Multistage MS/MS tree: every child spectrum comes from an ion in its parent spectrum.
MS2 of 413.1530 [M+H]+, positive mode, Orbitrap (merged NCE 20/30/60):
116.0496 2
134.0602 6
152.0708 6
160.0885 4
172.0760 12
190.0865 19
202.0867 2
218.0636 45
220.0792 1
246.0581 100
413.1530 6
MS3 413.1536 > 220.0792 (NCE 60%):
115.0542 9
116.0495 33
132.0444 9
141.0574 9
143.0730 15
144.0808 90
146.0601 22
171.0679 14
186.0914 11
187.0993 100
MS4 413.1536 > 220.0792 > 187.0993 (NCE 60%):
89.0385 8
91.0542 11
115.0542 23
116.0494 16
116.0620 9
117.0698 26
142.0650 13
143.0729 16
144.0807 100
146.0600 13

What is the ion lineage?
C22H25N2O4S+ -(C10H11NO3)-> C12H14NOS+ -(HS)-> C12H13NO+
State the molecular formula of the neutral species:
C22H24N2O4S
Deduced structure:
CCOC(=O)c1c(C)[nH]c(C(=O)CSc2cc(C)c3ccc(OC)cc3n2)c1C
Name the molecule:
ethyl 5-{[(7-methoxy-4-methyl-2-quinolinyl)sulfanyl]acetyl}-2,4-dimethyl-1H-pyrrole-3-carboxylate
